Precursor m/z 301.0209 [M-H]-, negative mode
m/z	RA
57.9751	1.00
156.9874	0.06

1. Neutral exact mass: 302.0281
2. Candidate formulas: C15H11ClN2OS (+0.4 ppm), C10H14ClF2O4P (-1.5 ppm), C11H10O10 (+2.6 ppm), C11H9F2N2O4P (+4.6 ppm); 32 CHNOPSFCl formulas within 5 ppm
3. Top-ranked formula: C15H11ClN2OS
4. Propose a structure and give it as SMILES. O=c1c2ccccc2[nH]c(=S)n1Cc1ccccc1Cl
5. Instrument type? Orbitrap ID-X
6. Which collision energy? 60% (normalized)
